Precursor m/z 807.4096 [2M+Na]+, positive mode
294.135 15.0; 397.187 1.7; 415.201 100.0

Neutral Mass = 392.2100
Formula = C24H28N2O3
Instrument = Bruker timsTOF Pro 2
Collision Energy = 40 eV
Ccs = 278.9
